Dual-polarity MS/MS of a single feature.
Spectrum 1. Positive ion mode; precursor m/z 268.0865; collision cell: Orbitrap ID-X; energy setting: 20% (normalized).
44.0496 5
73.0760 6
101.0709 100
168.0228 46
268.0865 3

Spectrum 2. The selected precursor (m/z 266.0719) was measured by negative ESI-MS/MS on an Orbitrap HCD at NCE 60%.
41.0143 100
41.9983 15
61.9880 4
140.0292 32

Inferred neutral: 267.0792 from 268.0865 as [M+H]+; 267.0792 from 266.0719 as [M-H]-
FORMULA: C10H13N5O2S
FRAGMENTS: from the [M+H]+ precursor, 168.0228 C6H6N3OS+, 101.0709 C4H9N2O+, 73.0760 C3H9N2+, 44.0496 C2H6N+
SMILES: O=C(Nc1nc(C2CC2)ns1)NC1CCNC1=O
NAME: 1-(3-cyclopropyl-1,2,4-thiadiazol-5-yl)-3-(2-oxopyrrolidin-3-yl)urea
